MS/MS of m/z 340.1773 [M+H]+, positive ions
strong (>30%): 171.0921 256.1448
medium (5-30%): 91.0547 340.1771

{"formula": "C18H21N5O2", "fragments": "256.1448 C15H18N3O+; 171.0921 C11H11N2+; 91.0547 C7H7+", "diagnostic_ions": "91.0547 = benzyl/tropylium", "groups": "tertiary amine; benzene ring; morpholine; imidazole", "smiles": "Cc1noc(C2COCCN2Cc2nccn2Cc2ccccc2)n1", "name": "4-[(1-benzyl-1H-imidazol-2-yl)methyl]-3-(3-methyl-1,2,4-oxadiazol-5-yl)morpholine", "instrument": "Bruker timsTOF Pro 2", "collision_energy": "20 eV", "ccs": "178.8"}
